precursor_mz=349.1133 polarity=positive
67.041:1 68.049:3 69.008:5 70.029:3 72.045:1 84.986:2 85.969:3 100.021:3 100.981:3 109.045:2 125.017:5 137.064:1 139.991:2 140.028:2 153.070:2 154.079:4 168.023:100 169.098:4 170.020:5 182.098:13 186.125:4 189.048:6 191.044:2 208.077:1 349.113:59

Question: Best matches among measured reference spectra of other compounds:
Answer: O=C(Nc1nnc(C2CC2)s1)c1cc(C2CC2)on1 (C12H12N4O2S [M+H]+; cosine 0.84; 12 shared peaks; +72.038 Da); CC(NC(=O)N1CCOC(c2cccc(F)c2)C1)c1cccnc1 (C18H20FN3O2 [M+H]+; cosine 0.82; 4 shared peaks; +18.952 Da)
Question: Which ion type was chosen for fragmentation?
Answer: [M+H]+
Question: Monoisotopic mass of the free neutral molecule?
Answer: 348.1056
Question: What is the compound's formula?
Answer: C16H17FN4O2S
Question: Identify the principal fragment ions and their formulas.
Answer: 182.098 C10H13FNO+, 125.017 C5H5N2S+, 69.008 C2HN2O+, 68.049 C4H6N+
Question: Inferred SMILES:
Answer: O=C(Nc1nnc(C2CC2)s1)N1CCOC(c2ccc(F)cc2)C1
Question: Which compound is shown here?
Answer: N-(5-cyclopropyl-1,3,4-thiadiazol-2-yl)-2-(4-fluorophenyl)morpholine-4-carboxamide
Question: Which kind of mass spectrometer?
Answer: Bruker timsTOF Pro 2
Question: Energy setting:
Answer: stepped 20/40/60 eV
Question: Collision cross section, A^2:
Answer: 186.6
